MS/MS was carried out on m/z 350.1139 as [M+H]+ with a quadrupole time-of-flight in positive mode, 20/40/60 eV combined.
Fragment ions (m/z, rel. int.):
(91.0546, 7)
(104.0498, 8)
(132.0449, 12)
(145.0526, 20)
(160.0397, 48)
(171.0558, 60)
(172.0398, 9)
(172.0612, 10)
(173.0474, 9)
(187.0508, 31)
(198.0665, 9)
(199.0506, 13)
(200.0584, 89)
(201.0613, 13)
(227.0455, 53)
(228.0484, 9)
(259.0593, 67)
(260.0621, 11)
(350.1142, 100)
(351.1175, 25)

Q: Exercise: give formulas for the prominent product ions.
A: 259.0593 C12H9N3O4+; 200.0584 C11H8N2O2+; 171.0558 C10H7N2O+
Q: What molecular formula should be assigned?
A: C19H15N3O4
Q: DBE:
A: 14
Q: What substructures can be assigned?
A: amide; benzene ring; furan; pyrimidine
Q: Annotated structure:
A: O=C(Cn1cnc2c(oc3ccccc32)c1=O)NOCc1ccccc1
